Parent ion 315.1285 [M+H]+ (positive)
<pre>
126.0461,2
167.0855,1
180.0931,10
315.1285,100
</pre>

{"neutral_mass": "314.1213", "candidate_formulas": "C13H19FN4O2S (-0.2 ppm), C14H25Cl2FO2 (-1.1 ppm), C13H16F6N2 (-1.7 ppm), C16H24ClO2P (+3.1 ppm), C10H20F2N4O3S (-3.8 ppm); 22 CHNOPSFCl formulas within 5 ppm", "formula": "C13H19FN4O2S", "fragments": "180.0931 C9H11FN3+", "smiles": "C1CCC(N(C)S(=O)(=O)C2CC2)CN1c1ncncc1F", "instrument": "Orbitrap ID-X", "collision_energy": "20% (normalized)"}
